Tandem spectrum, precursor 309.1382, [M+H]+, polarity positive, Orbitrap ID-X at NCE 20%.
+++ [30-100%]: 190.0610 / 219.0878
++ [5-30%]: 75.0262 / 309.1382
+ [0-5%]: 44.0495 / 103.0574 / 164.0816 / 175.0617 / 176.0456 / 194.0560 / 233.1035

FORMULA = C14H20N4O2S
SMILES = COc1c(C(=O)NCCSC(C)C)cnc2c1cnn2C
